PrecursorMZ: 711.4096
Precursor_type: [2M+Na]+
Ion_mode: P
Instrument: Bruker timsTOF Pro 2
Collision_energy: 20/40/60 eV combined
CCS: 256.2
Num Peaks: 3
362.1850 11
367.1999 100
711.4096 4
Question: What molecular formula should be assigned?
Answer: C20H28N2O3
